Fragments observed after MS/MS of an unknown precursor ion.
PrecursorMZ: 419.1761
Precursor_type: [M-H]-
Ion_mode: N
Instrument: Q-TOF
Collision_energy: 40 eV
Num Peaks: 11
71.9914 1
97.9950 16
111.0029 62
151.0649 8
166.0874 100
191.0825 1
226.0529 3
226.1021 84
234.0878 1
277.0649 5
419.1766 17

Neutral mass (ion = [M-H]-): 419.1761 + 1.0073 = 420.1834 Da.
Mass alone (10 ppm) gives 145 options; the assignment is C20H28N4O4S, error +0.6 ppm, RDBE 9.
Here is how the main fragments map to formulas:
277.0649 C13H13N2O3S-, loss of C7H14N2O
226.1021 C10H16N3OS-, loss of C10H11NO3
166.0874 C9H12NO2-, loss of C11H15N3O2S
111.0029 C4H3N2S-, loss of C16H24N2O4
97.9950 C3H2N2S-, loss of C17H25N2O4
Bond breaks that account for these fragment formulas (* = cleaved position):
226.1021 *Nc1nc(CN2CC(C)OC(C)C2)cs1
166.0874 *c1[nH]c(CC)c(C(=O)OC)c1C
111.0029 *Cc1csc(N*)n1
97.9950 *Nc1nc(*)cs1
Solution: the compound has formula C20H28N4O4S and SMILES CCc1[nH]c(C(=O)Nc2nc(CN3CC(C)OC(C)C3)cs2)c(C)c1C(=O)OC.
